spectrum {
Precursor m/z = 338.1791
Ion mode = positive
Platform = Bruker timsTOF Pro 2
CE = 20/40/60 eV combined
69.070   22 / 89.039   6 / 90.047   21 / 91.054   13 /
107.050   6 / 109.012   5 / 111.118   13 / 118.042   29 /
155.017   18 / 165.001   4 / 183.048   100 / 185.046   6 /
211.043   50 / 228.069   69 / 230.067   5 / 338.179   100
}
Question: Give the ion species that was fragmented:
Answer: [M+H]+
Question: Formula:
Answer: C18H27NO3S
Question: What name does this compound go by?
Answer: N-(3,5-dimethylcyclohexyl)-2-[3-(ethanesulfonyl)phenyl]acetamide
Question: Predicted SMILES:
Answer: CCS(=O)(=O)c1cccc(CC(=O)NC2CC(C)CC(C)C2)c1
